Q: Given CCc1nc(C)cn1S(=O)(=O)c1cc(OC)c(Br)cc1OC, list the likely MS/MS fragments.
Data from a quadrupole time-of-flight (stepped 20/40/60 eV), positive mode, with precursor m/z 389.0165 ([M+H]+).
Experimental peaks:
| m/z | rel. int. |
|---|---|
| 78.0465 | 721 |
| 108.0574 | 999 |
| 109.0763 | 509 |
| 124.0521 | 256 |
| 136.0523 | 415 |
| 154.9497 | 328 |
| 173.0386 | 425 |
| 184.9605 | 215 |
| 214.9700 | 284 |
| 389.0174 | 993 |
Ion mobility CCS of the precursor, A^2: 177.5
